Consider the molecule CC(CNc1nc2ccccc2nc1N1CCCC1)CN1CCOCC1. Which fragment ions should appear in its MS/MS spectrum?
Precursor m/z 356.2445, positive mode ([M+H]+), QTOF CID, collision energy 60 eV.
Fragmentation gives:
70.066 5 C4H8N+
100.076 18 C5H10NO+
104.050 4
119.061 5
129.045 14 C8H5N2+
131.061 34 C8H7N2+
158.072 100 C9H8N3+
160.088 4 C9H10N3+
170.073 3 C10H8N3+
171.069 7
173.108 5
183.090 6
184.074 5
184.088 3 C11H10N3+
185.087 17
196.088 4 C12H10N3+
199.101 4
200.119 12 C12H14N3+
227.130 12 C13H15N4+
CCS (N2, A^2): 186.5
